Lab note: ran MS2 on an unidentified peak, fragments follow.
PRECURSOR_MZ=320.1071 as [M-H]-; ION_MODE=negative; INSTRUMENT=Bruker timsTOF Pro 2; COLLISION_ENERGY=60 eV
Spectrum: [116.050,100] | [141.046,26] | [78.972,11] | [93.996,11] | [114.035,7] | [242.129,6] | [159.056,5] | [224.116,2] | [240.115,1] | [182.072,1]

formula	C15H19N3O3S
smiles	CS(=O)(=O)N1CCCC1CNC(=O)c1cccc2cc[nH]c12
